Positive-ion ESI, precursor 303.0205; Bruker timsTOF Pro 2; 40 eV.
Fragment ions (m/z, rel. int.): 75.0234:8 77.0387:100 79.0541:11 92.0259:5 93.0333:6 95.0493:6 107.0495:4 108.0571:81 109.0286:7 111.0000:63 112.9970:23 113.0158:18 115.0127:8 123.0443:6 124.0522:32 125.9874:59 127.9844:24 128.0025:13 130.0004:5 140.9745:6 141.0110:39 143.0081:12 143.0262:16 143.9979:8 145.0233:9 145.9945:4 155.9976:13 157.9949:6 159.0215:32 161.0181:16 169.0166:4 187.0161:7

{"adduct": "[M+H]+", "formula": "C11H11ClN2O4S", "smiles": "COc1cc(S(=O)(=O)n2cccn2)c(OC)cc1Cl"}
